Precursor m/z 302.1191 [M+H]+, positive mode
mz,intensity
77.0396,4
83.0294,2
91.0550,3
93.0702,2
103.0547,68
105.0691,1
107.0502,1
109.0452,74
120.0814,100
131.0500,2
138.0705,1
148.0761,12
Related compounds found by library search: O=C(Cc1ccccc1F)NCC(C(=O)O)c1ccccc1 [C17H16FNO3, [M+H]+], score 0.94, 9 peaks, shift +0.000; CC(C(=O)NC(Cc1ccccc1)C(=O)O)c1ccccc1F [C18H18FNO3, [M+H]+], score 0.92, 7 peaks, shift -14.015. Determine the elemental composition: C17H16FNO3. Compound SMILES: O=C(Cc1ccc(F)cc1)NCC(C(=O)O)c1ccccc1. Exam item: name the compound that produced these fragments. 3-[2-(4-fluorophenyl)acetamido]-2-phenylpropanoic acid. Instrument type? Bruker timsTOF Pro 2. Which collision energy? 40 eV. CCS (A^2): 164.2.
